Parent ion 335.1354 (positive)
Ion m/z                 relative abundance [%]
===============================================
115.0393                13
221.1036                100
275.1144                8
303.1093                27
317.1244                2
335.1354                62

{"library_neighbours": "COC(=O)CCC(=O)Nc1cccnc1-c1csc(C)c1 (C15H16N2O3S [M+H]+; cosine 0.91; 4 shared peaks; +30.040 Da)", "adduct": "[M+H]+", "formula": "C15H18N4O5", "fragments": "303.1093 C14H15N4O4+; 221.1036 C10H13N4O2+; 115.0393 C5H7O3+", "neutral_losses": "CH4O (methanol) to 303.1093", "groups": "ester, amide, methoxy, benzene ring", "smiles": "COC(=O)CCC(=O)Nc1nnc(-c2ccc(OC)cc2OC)[nH]1", "instrument": "Bruker timsTOF Pro 2", "collision_energy": "20 eV", "ccs": "180.3"}
